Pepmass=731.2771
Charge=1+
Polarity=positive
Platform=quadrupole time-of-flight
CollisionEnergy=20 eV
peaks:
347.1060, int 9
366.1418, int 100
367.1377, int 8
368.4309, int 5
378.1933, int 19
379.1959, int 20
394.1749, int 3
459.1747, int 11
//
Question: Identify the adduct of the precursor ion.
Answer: [2M+H]+
Question: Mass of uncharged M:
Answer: 365.1351
Question: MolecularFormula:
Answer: C18H18F3N3O2
Question: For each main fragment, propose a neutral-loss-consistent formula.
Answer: 366.1418 C18H19F3N3O2+
